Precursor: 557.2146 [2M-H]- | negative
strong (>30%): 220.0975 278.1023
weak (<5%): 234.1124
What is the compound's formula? C14H17NO5
Report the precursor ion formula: C28H33N2O10-
Groups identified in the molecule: carboxylic acid, amide, methoxy, benzene ring
Canonical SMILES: COC1CC(C(=O)Nc2cccc(OCC(=O)O)c2)C1
Exam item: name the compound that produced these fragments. 2-[3-(3-methoxycyclobutaneamido)phenoxy]acetic acid
Instrument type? Bruker timsTOF Pro 2
Which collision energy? 40 eV
Collision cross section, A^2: 225.1
